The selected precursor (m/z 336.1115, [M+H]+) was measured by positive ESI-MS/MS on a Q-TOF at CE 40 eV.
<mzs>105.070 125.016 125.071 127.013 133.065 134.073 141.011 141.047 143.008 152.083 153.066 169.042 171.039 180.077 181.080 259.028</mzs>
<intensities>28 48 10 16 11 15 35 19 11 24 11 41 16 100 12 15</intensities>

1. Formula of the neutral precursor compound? C16H18ClN3O3
2. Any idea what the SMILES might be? CCOc1ccc(Cl)cc1CNc1cnc(OC)c(C(N)=O)c1
3. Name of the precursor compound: 5-{[(5-chloro-2-ethoxyphenyl)methyl]amino}-2-methoxypyridine-3-carboxamide
